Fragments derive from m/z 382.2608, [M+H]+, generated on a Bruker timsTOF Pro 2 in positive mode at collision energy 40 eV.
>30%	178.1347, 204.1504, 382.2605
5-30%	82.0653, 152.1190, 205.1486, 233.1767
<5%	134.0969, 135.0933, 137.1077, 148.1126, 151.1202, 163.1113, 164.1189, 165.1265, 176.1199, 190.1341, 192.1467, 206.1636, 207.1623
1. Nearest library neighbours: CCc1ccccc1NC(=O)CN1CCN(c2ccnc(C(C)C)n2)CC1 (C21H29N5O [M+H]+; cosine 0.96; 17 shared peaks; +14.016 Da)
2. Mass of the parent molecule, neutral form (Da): 381.2529
3. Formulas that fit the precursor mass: C19H32FN5O2 (-1.3 ppm), C22H31N5O (+1.7 ppm), C18H36FNO6 (+2.2 ppm), C14H35N7O3S (+3.4 ppm); 23 CHNOPSFCl formulas within 10 ppm
4. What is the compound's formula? C22H31N5O
5. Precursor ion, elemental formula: C22H32N5O+
6. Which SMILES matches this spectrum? CC(C)c1nc(C)cc(N2CCN(CC(=O)Nc3cccc(C)c3C)CC2)n1
7. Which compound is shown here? N-(2,3-dimethylphenyl)-2-{4-[6-methyl-2-(propan-2-yl)pyrimidin-4-yl]piperazin-1-yl}acetamide
